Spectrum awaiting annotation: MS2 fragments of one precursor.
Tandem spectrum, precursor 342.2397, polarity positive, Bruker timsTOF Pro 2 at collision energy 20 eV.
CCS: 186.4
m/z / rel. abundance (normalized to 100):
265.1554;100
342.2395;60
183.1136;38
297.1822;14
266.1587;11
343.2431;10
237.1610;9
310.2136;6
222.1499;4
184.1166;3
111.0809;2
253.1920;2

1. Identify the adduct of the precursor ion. [M+H]+
2. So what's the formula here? C17H31N3O4
3. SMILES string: COC(=O)C(CNC(=O)C1CCCN(C(=O)N(C)C)C1)CC(C)C
